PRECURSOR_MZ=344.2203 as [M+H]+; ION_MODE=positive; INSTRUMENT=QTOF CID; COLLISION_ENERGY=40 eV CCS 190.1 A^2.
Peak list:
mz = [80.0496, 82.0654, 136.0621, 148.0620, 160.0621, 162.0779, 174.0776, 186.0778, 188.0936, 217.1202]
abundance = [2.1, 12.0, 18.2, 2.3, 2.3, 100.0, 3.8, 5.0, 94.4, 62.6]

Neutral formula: C17H25N7O
Annotated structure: N1(C(=O)CN2CCN(c3ncnc4nc[nH]c34)CC2)CCCCC1C
